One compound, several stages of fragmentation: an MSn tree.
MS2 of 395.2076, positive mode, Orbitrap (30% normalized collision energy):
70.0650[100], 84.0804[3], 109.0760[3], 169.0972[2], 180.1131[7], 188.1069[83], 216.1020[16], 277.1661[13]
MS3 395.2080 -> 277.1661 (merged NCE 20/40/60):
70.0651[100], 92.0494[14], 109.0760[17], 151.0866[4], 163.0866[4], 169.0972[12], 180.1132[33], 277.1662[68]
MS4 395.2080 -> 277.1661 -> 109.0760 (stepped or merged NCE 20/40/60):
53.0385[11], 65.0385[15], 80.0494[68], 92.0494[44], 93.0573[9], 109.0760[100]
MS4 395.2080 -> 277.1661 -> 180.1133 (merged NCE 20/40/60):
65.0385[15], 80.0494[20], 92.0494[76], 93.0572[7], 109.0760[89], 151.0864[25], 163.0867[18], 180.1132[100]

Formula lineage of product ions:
C22H27N4O3+ -(C8H6O)-> C14H21N4O2+ -(C8H12N2O2)-> C6H9N2+
C22H27N4O3+ -(C8H6O)-> C14H21N4O2+ -(C5H7NO)-> C9H14N3O+
Q: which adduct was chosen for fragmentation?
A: [M+H]+
Q: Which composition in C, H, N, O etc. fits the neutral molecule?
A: C22H26N4O3
Q: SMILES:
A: O=C(CCNC(=O)C1CCCN1C(=O)Cc1ccccc1)NCc1cccnc1
